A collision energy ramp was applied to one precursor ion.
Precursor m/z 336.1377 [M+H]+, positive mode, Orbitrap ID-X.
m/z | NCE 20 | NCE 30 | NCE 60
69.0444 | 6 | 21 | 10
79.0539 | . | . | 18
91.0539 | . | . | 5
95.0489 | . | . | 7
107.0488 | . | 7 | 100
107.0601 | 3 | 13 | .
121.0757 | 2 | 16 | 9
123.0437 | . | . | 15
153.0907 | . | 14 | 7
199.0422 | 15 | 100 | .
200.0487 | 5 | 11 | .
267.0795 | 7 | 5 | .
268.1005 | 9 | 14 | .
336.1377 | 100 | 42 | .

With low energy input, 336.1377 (C16H22N3O3S+) is the prominent product ion; with high energy input, 107.0488 (C7H7O+) is.
- Main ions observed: 268.1005 C13H18NO3S+; 200.0487 C7H10N3O2S+; 199.0422 C9H11O3S+; 121.0757 C7H9N2+; 107.0601 C6H7N2+; 107.0488 C7H7O+; 79.0539 C6H7+; 69.0444 C3H5N2+
- Neutral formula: C16H21N3O3S
- Inferred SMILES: CCOc1ccc(S(=O)(=O)N2CCCC2c2ncc[nH]2)c(C)c1
